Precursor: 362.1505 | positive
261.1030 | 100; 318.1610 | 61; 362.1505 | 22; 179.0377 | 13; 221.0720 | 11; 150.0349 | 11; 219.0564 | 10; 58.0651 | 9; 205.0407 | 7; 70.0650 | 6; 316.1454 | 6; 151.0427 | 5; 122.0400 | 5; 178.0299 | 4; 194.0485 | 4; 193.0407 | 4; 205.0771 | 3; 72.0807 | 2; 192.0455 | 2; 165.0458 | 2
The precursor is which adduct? [M+H]+
Formula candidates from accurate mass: C18H20FN3O4 (-1.6 ppm), C14H29Cl2NO5 (+2.6 ppm), C18H26ClF2NS (-2.9 ppm); 40 CHNOPSFCl formulas within 5 ppm
Formula: C18H20FN3O4
Determine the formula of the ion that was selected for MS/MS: C18H21FN3O4+
Note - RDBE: 10
Class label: Organoheterocyclic compounds > Quinolines and derivatives > Quinoline carboxylic acids
What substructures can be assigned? carboxylic acid; tertiary amine; aniline nitrogen; benzene ring; pyridine; piperazine; aryl fluoride
Q: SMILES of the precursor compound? CC1COc2c(N3CCN(C)CC3)c(F)cc3c(=O)c(C(=O)O)cn1c23
Which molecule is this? Levofloxacin
MS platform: Orbitrap ID-X, MSn scans merged into one pseudo-MS2
Which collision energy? merged NCE 20/30/40/60
